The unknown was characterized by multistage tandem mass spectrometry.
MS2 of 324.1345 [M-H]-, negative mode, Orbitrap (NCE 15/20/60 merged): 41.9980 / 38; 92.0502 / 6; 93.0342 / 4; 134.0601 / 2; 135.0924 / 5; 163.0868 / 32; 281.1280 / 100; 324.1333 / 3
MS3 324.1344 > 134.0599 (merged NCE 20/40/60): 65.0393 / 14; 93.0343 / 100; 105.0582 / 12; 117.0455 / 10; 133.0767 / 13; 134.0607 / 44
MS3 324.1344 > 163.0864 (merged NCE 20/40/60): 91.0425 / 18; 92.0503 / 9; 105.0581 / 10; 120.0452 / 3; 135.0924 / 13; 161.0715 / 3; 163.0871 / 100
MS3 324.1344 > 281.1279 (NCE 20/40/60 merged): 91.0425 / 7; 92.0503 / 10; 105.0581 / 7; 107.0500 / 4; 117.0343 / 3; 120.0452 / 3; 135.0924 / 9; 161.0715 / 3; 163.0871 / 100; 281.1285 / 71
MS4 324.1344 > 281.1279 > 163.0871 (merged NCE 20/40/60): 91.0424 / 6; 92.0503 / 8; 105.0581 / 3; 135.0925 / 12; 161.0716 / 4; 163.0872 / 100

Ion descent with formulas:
C18H18N3O3- -(C9H7NO2)-> C9H11N2O-
C18H18N3O3- -(CHNO)-> C17H17N2O2- -(C8H6O)-> C9H11N2O-
Q: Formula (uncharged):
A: C18H19N3O3
Q: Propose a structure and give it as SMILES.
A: CN(C)C(=O)c1cccc(NC(=O)NC2COc3ccccc32)c1
